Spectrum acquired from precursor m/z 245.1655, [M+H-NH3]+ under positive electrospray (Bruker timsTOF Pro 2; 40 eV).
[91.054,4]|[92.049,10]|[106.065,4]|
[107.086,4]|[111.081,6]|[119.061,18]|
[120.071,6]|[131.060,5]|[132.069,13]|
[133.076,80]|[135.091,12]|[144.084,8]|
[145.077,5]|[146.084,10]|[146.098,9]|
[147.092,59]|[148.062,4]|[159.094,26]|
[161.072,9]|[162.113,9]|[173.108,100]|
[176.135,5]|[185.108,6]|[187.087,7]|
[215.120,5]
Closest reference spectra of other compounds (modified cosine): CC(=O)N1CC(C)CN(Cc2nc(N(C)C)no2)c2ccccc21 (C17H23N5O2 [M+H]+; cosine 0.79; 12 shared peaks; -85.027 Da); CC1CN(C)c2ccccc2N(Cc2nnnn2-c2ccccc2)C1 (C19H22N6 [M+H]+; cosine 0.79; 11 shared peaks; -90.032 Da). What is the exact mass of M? 261.1841. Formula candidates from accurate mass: C12H24FN3O2 (-1.8 ppm), C15H23N3O (+2.5 ppm), C14H28ClNO (-4.5 ppm), C8H20FN9 (+8.4 ppm); 5 CHNOPSFCl formulas within 10 ppm. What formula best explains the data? C15H23N3O. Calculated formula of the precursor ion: C15H21N2O+. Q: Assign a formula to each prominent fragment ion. 173.108 C11H13N2+, 147.092 C9H11N2+, 133.076 C8H9N2+. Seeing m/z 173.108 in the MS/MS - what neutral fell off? C4H8O. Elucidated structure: CC1CN(C)c2ccccc2N(C(=O)CCCN)C1.
